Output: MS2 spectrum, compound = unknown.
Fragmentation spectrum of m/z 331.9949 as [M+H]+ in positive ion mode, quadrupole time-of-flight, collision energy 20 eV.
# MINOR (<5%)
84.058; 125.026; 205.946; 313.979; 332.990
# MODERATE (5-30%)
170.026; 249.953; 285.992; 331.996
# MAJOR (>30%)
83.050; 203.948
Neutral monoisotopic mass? 330.9878
Dominant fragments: 285.992 C11H13BrNOS+; 249.953 C7H9BrNO2S+; 203.948 C6H7BrNS+; 170.026 C7H8NO2S+; 83.050 C5H7O+
Characteristic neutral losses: CH2O2 (formic acid (or H2O + CO)) to 285.992
Formula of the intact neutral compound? C12H14BrNO3S
Which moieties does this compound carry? carboxylic acid; amide; thiophene; aryl bromide
Q: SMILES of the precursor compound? CC1CC1C(=O)NC(Cc1sccc1Br)C(=O)O
